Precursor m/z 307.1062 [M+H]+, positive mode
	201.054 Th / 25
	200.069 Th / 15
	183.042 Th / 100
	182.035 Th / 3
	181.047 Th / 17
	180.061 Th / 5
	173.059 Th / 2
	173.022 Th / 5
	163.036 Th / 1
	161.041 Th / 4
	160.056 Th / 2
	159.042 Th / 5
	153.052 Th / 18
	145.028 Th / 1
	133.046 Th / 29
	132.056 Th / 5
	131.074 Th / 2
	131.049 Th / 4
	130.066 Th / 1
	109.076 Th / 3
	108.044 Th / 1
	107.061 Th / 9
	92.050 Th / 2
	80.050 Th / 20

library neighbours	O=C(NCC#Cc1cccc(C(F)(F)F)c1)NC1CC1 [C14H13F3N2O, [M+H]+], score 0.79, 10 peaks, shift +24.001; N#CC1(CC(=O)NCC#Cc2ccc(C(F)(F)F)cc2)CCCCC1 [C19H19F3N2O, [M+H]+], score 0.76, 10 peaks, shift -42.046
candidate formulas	C11H19FN4OS2 (+1.6 ppm), C16H13F3N2O (+3.0 ppm), C8H17F3N4O3S (+5.2 ppm), C11H19F4O3P (-6.1 ppm), C13H17F3N2OS (-8.0 ppm); 50 CHNOPSFCl formulas within 10 ppm
formula	C16H13F3N2O
fragments	200.069 C10H9F3N+, 183.042 C10H6F3+, 80.050 C5H6N+
smiles	FC(F)(F)c1ccc(C#CCNC(=O)CC2(C#N)CC2)cc1
instrument	Bruker timsTOF Pro 2
collision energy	40 eV
ccs	173.6
